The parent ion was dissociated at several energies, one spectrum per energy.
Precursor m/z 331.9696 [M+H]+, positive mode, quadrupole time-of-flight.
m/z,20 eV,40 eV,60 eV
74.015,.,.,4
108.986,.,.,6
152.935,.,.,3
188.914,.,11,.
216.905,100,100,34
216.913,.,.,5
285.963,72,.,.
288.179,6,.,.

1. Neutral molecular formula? C12H11BrClNO3
2. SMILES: O=C(O)C1CCCN1C(=O)c1cc(Br)ccc1Cl
